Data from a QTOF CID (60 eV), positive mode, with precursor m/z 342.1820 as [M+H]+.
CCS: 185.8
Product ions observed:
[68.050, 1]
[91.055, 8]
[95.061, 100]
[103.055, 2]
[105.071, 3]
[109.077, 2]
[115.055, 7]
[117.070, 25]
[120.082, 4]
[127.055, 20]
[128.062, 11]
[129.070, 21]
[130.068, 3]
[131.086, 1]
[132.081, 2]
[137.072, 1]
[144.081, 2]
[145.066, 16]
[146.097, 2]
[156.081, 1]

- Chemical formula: C19H23N3O3
- What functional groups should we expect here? ester; amide; methoxy; benzene ring; pyrrolidine; pyrazole
- Top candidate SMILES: c1ccccc1C1CN(C(=O)CCc2cnn(C)c2)CC1C(=O)OC
- Assigned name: methyl 1-[3-(1-methyl-1H-pyrazol-4-yl)propanoyl]-4-phenylpyrrolidine-3-carboxylate
